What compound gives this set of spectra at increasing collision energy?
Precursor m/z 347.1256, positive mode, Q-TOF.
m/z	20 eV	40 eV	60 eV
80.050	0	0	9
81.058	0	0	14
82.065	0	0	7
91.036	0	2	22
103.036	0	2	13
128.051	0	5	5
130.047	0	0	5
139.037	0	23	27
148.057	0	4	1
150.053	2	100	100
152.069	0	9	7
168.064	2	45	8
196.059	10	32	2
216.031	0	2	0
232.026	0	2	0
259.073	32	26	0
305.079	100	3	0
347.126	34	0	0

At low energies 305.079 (C9H16F3N2O4S+) dominates the spectrum; 150.053 (C6H7F3N+) does so at high energies.
ADDUCT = [M+H]+
FRAGMENTS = 305.079 C9H16F3N2O4S+; 259.073 C8H14F3N2O2S+; 168.064 C6H9F3NO+; 150.053 C6H7F3N+; 103.036 C5H5F2+; 91.036 C4H5F2+; 81.058 C5H7N+
FORMULA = C12H21F3N2O4S
SMILES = CC(C)OC(=O)CN1CC(C(F)(F)F)C(S(=O)(=O)N(C)C)C1
NAME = rac-propan-2-yl 2-[(3R,4R)-3-(dimethylsulfamoyl)-4-(trifluoromethyl)pyrrolidin-1-yl]acetate
